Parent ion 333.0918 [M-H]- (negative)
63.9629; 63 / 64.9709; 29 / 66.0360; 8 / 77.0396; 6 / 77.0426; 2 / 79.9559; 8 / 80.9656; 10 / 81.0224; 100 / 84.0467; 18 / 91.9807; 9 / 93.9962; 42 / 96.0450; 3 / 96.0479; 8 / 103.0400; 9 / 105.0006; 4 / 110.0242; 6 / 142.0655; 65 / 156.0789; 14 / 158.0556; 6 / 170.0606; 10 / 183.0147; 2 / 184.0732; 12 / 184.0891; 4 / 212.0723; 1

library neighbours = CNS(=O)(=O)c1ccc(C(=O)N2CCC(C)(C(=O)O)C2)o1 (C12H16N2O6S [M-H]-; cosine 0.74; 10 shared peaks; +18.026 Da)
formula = C16H18N2O4S
precursor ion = C16H17N2O4S-
fragments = 170.0606 C11H8NO-, 142.0655 C10H8N-, 93.9962 CH4NO2S-, 91.9807 CH2NO2S-, 84.0467 C4H6NO-, 81.0224 C4H3NO-, 64.9709 HO2S-, 63.9629 O2S-
rdbe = 9
smiles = CNS(=O)(=O)c1ccc(C(=O)NC2(c3ccccc3)CCC2)o1
instrument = Bruker timsTOF Pro 2
collision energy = 60 eV
ccs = 185.8
